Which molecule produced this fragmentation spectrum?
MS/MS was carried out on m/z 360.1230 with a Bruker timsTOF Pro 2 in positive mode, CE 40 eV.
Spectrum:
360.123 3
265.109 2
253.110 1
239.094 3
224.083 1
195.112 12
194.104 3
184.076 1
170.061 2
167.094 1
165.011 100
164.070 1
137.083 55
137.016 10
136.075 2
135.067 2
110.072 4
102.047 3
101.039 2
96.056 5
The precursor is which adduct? [M+H]+. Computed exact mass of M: 359.1149. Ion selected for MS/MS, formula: C17H19ClN5O2+. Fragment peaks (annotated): 239.094 C12H16ClN2O+, 194.104 C8H12N5O+, 165.011 C9H6ClO+, 137.083 C6H9N4+, 137.016 C8H6Cl+, 110.072 C5H8N3+, 102.047 C8H6+, 96.056 C4H6N3+. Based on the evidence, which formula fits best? C17H18ClN5O2. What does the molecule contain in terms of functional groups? amide; tertiary amine; benzene ring; furan; aryl chloride. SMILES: CNC(=O)C1Cn2c(C)nnc2CN1Cc1c(Cl)oc2ccccc12.
